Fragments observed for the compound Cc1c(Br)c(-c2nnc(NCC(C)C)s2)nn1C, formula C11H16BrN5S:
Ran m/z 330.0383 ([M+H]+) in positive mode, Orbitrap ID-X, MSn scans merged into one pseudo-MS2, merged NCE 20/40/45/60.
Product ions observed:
43.029	8
47.990	4
55.054	5	C4H7+
57.070	9	C4H9+
73.993	18
75.001	20
120.055	30
121.063	19
122.071	20
135.066	4
136.074	9
152.028	4
153.035	11
195.057	31	C7H9N5S+
197.966	6
198.974	23
199.982	44
231.954	24
273.975	54	C7H9BrN5S+
330.038	100	C11H17BrN5S+
